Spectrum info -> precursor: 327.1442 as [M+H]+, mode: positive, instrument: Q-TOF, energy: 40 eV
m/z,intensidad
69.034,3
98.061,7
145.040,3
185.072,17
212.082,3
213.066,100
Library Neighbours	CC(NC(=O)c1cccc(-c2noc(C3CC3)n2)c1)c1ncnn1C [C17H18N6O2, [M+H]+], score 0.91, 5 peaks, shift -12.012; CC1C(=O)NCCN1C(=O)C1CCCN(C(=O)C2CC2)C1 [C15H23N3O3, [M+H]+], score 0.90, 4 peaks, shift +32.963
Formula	C17H18N4O3
Fragments	213.066 C12H9N2O2+; 185.072 C11H9N2O+; 98.061 C5H8NO+
Groups	amide; lactam; benzene ring
Smiles	n1c(-c2cccc(C(=O)NC3CCN(C)C3=O)c2)noc1C1CC1
